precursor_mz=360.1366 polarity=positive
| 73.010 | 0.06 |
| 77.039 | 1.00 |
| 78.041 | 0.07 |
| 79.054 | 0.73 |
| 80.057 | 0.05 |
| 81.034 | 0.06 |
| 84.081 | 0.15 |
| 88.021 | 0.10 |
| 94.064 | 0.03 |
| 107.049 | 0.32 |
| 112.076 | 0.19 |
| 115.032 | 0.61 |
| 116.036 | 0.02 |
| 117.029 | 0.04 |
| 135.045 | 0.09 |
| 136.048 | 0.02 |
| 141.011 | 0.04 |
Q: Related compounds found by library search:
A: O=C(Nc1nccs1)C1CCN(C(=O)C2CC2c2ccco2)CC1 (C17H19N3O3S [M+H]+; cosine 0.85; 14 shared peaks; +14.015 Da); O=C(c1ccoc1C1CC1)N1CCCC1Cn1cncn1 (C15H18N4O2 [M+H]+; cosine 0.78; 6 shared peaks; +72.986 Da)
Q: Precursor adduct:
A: [M+H]+
Q: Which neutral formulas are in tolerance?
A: C19H14FN7 (-0.4 ppm), C16H23F2N3S2 (-2.3 ppm), C18H21N3O3S (-2.9 ppm), C10H19F6N3O4 (+3.8 ppm), C14H27Cl2NO5 (+7.5 ppm); 84 CHNOPSFCl formulas within 10 ppm
Q: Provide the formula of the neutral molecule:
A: C18H21N3O3S
Q: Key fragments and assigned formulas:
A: 115.032 C4H7N2S+, 112.076 C6H10NO+, 107.049 C7H7O+, 79.054 C6H7+, 77.039 C6H5+
Q: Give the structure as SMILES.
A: Cc1csc(NC(=O)C2CCN(C(=O)C3CC3c3ccco3)CC2)n1
Q: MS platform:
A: Bruker timsTOF Pro 2
Q: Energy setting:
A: 60 eV
Q: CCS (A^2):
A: 177.8
